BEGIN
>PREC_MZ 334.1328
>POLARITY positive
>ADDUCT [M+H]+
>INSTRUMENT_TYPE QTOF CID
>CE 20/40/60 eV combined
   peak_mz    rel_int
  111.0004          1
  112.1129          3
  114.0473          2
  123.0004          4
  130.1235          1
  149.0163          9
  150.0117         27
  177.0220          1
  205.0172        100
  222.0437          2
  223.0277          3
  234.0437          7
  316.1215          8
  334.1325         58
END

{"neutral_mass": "333.1244", "formula": "C17H20ClN3O2", "rdbe": "9", "smiles": "OC(C)C1CCN(C(=O)c2cc(-c3ccccc3Cl)[nH]n2)CC1"}
